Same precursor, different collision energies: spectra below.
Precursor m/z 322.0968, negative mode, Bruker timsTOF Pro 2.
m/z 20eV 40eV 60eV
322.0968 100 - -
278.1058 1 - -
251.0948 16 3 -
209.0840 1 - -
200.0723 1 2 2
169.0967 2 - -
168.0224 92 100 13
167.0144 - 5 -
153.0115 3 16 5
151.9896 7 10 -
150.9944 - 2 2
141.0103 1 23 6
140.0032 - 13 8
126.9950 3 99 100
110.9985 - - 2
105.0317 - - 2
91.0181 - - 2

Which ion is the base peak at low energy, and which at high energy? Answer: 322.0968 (C15H17ClN3O3-) and 126.9950 (C6H4ClO-), respectively.
ADDUCT	[M-H]-
FRAGMENTS	251.0948 C13H16ClN2O-, 168.0224 C8H7ClNO-, 153.0115 C8H6ClO-, 151.9896 C7H3ClNO-, 126.9950 C6H4ClO-
FORMULA	C15H18ClN3O3
SMILES	NC1CC(CNC(=O)C(=O)NC2COc3ccc(Cl)cc32)C1
